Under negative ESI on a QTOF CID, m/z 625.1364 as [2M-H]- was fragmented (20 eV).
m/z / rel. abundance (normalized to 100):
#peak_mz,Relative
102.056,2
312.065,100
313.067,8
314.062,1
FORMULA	C14H16ClNO5
NAME	2-[2-(8-chloro-2,3-dihydro-1,4-benzodioxin-6-yl)-N-ethylacetamido]acetic acid
SMILES	CCN(CC(=O)O)C(=O)Cc1cc(Cl)c2c(c1)OCCO2
